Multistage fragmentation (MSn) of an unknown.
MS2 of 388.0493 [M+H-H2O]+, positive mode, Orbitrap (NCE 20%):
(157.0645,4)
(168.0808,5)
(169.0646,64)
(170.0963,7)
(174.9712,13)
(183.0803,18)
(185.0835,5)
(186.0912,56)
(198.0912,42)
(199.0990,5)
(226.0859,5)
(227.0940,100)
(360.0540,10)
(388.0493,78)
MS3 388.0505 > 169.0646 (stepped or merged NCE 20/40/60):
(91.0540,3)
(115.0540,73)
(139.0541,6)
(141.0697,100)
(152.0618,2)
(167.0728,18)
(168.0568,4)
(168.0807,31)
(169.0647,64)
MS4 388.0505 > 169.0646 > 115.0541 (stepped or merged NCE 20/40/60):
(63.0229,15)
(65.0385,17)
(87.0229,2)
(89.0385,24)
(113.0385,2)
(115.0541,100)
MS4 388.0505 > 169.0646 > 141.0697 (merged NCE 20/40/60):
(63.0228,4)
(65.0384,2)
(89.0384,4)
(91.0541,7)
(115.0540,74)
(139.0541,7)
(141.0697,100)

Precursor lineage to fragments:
C20H16Cl2NO3+ -(C8H7Cl2NO2)-> C12H9O+ -(C3H2O)-> C9H7+
C20H16Cl2NO3+ -(C8H7Cl2NO2)-> C12H9O+ -(CO)-> C11H9+
Deduce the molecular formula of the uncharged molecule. C20H17Cl2NO4. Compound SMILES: O=C(COc1ccc(Cl)cc1Cl)NCC(O)c1ccc(-c2ccco2)cc1.
